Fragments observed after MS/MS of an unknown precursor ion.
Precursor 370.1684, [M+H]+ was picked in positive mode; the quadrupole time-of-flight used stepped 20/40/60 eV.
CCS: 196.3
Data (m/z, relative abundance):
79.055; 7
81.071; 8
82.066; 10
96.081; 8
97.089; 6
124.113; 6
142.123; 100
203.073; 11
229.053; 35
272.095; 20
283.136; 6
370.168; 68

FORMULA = C19H20FN5O2
SMILES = C1CN(C(=O)Nc2ccn(-c3ccc(C#N)cc3F)n2)CC(C)(C2CC2)O1
